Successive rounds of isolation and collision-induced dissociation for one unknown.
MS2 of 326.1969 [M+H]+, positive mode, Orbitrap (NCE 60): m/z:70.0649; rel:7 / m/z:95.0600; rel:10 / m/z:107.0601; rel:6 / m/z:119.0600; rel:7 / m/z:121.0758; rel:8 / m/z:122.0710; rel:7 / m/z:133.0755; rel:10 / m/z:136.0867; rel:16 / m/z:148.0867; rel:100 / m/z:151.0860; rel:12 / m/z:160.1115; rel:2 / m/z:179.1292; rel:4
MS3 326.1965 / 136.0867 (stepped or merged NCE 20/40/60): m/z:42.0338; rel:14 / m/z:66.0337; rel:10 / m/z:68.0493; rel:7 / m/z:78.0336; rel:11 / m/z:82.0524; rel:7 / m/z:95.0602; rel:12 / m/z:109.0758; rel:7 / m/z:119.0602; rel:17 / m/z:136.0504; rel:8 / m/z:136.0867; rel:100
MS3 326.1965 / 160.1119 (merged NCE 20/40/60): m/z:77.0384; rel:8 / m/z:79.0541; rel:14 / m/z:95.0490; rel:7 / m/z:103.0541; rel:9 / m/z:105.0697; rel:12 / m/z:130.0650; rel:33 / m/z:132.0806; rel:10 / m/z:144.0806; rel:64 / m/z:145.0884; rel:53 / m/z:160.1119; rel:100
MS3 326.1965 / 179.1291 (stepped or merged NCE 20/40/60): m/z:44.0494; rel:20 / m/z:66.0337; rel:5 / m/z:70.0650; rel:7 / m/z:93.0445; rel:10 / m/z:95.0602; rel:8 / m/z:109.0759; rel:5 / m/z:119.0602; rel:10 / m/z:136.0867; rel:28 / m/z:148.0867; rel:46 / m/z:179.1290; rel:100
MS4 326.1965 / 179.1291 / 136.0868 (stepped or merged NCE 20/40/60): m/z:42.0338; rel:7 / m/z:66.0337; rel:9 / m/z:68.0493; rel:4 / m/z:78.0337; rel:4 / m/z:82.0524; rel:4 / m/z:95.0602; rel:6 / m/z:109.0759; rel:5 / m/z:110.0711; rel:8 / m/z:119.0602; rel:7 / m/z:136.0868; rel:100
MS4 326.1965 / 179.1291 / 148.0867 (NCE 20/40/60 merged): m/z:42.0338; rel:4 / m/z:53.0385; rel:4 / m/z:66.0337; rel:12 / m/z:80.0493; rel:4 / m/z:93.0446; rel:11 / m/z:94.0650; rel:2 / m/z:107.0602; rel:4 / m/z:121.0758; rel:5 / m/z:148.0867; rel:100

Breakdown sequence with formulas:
C18H24N5O+, minus C11H14N2O gives C7H10N3+
C18H24N5O+, minus C9H9NO gives C9H15N4+, minus C2H5N gives C7H10N3+
C18H24N5O+, minus C9H9NO gives C9H15N4+, minus CH5N gives C8H10N3+
1. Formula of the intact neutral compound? C18H23N5O
2. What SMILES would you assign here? Cc1cc(C)cc(NC(=O)N(C)C2CN(c3ccc(C)nn3)C2)c1
